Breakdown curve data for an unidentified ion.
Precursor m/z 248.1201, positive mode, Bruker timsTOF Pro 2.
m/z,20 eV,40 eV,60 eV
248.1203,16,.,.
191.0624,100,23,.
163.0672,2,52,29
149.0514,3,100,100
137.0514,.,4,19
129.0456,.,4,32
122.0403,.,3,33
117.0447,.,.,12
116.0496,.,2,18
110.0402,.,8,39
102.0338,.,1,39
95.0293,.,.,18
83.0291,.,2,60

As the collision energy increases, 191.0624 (C10H8FN2O+) gives way to 149.0514 (C8H6FN2+) as the dominant ion.
Question: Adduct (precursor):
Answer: [M+H]+
Question: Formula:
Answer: C13H14FN3O
Question: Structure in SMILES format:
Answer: O=C(CCc1nc2c(F)cccc2[nH]1)NC1CC1
